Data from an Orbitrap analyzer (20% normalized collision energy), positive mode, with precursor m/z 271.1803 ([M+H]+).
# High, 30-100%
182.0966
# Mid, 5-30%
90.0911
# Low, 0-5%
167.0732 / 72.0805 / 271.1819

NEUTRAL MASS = 270.1732
FORMULA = C17H22N2O
FRAGMENTS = 182.0966 C13H12N+, 90.0911 C4H12NO+
SMILES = CN(C)CCOC(C)(c1ccccc1)c1ccccn1
NAME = UNII-WC177DTO9Q
